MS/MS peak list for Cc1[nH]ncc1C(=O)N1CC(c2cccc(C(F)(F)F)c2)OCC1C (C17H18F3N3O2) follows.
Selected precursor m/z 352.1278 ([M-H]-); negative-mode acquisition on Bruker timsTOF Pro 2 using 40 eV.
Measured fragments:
81.0464 30 C4H5N2-
108.0330 9 C5H4N2O-
109.0405 4 C5H5N2O-
125.0353 4
145.0268 12 C7H4F3-
154.0661 3 C11H8N-
159.0430 14 C8H6F3-
174.0725 5
178.0988 5 C9H12N3O-
186.0536 15 C9H7F3N-
187.0389 15 C9H6F3O-
194.0796 25
201.0532 5 C10H8F3O-
214.0843 20 C11H11F3N-
244.0956 9 C12H13F3NO-
352.1293 100 C17H17F3N3O2-
Collision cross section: 182.6
